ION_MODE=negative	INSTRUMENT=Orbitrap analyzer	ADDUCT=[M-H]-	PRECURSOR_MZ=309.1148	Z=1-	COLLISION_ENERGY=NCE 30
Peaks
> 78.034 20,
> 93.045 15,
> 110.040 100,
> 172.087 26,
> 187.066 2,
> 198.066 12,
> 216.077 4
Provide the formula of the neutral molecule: C17H15FN4O. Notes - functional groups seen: amide, benzene ring, pyridine, pyrazole, aryl fluoride. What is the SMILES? CCc1c(C(=O)Nc2cccc(F)c2)cnn1-c1ccccn1.
